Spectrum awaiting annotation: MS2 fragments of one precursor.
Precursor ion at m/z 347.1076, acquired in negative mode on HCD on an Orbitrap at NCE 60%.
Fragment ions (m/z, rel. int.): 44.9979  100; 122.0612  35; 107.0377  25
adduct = [M+HCOO]-
formula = C16H18N2O2S
smiles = COc1cccc(NC(=O)NCC2(c3cccs3)CC2)c1
